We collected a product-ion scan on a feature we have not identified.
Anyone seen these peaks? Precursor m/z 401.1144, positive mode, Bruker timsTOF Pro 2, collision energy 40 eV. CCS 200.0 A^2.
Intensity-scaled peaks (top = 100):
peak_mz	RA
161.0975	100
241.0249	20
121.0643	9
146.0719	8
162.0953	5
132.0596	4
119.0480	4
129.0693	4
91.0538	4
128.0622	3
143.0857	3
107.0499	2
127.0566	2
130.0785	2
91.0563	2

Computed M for [M+Na]+: 401.1144 - 22.9892 = 378.1252
132 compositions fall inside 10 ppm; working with C18H22N2O5S (+0.6 ppm; RDBE 9).
Interpreting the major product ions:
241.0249 C7H10N2NaO4S+, loss of C11H12O
161.0975 C11H13O+, loss of C7H9N2NaO4S
146.0719 C10H10O+, loss of C8H12N2NaO4S
121.0643 C8H9O+, loss of C10H13N2NaO4S
119.0480 C8H7O+, loss of C10H15N2NaO4S
Matched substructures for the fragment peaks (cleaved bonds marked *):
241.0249 *NC(=O)c1ccc(CNS(C)(=O)=O)o1
161.0975 *C(c1ccc(OC)cc1)C1CC1
146.0719 *Oc1ccc(C(*)C2CC2)cc1
121.0643 *C(*)c1ccc(OC)cc1
So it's COc1ccc(C(NC(=O)c2ccc(CNS(C)(=O)=O)o2)C2CC2)cc1, which fits C18H22N2O5S.
